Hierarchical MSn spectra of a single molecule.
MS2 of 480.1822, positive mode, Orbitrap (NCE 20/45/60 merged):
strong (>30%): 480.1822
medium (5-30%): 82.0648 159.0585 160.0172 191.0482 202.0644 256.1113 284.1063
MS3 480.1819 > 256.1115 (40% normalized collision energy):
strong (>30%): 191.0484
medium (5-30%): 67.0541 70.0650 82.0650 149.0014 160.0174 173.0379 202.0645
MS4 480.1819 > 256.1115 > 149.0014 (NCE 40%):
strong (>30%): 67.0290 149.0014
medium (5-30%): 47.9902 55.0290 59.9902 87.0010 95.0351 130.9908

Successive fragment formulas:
C22H31ClN5O3S+ -(C11H13ClN2O)-> C11H18N3O2S+
adduct	[M+H]+
formula	C22H30ClN5O3S
name	1-(3-CHLOROPHENYL)-4-(1-{[1-(PROPAN-2-YL)-1H-IMIDAZOL-4-YL]SULFONYL}PIPERIDINE-4-CARBONYL)PIPERAZINE
smiles	CC(C)n1cnc(S(=O)(=O)N2CCC(C(=O)N3CCN(c4cccc(Cl)c4)CC3)CC2)c1
